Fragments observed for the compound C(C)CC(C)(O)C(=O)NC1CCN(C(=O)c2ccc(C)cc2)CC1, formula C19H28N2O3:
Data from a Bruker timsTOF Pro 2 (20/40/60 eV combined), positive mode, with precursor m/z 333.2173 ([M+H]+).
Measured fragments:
{"msms": [[333.2179, 266, "C19H29N2O3+"], [315.2074, 140, "C19H27N2O2+"], [245.1290, 45, "C14H17N2O2+"], [219.1501, 56, "C13H19N2O+"], [202.1236, 32, "C13H16NO+"], [197.1651, 39, "C11H21N2O+"], [169.1705, 26, "C10H21N2+"], [119.0499, 1000, "C8H7O+"], [91.0549, 433, "C7H7+"], [84.0814, 22, "C5H10N+"]]}
Collision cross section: 184.4
